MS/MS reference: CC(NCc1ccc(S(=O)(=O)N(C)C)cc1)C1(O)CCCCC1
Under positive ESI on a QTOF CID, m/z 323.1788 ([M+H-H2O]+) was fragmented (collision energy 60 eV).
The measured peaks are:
89.0431(3%)
90.0463(3%) "C7H6+"
91.0549(6%) "C7H7+"
93.0662(2%)
118.0653(25%)
119.0737(10%)
133.0885(3%) "C9H11N+"
134.0965(100%) "C9H12N+"
